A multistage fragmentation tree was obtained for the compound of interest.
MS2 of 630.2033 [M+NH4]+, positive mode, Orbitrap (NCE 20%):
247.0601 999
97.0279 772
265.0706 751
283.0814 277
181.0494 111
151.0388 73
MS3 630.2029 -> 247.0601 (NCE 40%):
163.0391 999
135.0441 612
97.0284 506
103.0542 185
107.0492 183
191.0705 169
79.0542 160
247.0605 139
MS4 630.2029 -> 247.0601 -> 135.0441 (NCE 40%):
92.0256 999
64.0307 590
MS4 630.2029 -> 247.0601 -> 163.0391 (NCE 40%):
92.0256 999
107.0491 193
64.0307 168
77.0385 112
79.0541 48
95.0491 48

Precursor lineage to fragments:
C27H36NO16+ -(C14H25NO11)-> C13H11O5+ -(C5H4O3)-> C8H7O2+
C27H36NO16+ -(C14H25NO11)-> C13H11O5+ -(C4H4O2)-> C9H7O3+
Best-fit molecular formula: C27H32O16
What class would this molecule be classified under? Tannins / Hydrolyzable tannins
Annotated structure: COc1cc(C(=O)OCC2(O)COC(OC3C(Oc4ccc(C(=O)O)cc4OC)OC(CO)C(O)C3O)C2O)ccc1O
